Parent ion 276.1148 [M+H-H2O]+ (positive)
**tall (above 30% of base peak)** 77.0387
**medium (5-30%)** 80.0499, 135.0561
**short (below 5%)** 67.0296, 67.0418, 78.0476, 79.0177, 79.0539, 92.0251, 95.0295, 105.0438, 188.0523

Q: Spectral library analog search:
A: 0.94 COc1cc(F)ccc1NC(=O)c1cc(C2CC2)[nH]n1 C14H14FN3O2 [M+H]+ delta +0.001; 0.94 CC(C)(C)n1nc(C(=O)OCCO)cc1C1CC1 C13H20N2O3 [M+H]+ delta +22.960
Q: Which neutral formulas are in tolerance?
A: C10H20F4NO2P (+4.5 ppm), C17H15N3O2 (+5.7 ppm), C9H16F5N3O2 (+6.2 ppm), C14H16F5N (-7.5 ppm); 27 CHNOPSFCl formulas within 10 ppm
Q: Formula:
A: C17H15N3O2
Q: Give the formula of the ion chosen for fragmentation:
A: C17H14N3O+
Q: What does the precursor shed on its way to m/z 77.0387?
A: C11H9N3O
Q: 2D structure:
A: Cc1cccc(CNC(=O)c2nc3ccccc3c(=O)[nH]2)c1
Q: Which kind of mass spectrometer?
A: Bruker timsTOF Pro 2
Q: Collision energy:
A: 60 eV
Q: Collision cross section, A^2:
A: 161.8
